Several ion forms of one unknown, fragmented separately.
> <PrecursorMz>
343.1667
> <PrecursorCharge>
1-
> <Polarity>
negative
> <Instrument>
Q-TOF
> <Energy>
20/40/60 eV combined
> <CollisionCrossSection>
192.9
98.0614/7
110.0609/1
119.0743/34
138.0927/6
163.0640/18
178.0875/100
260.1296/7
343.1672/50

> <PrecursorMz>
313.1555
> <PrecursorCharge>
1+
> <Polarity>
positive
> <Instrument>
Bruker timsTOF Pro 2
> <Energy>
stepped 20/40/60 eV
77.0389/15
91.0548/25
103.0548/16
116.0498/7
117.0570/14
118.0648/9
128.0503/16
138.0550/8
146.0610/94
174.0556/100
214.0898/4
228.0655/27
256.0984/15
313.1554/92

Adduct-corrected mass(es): 344.1740 from 343.1667 as [M-H]-; 344.1744 from 313.1555 as [M+H-CH3OH]+.
Formula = C19H24N2O4
Fragments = from the [M+H-CH3OH]+ precursor, 228.0655 C13H10NO3+, 174.0556 C10H8NO2+, 146.0610 C9H8NO+, 128.0503 C9H6N+, 103.0548 C8H7+
Smiles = COC(=O)c1cc(NC(=O)C2(C(=O)NC3CC3)CCC2)cc(C)c1C
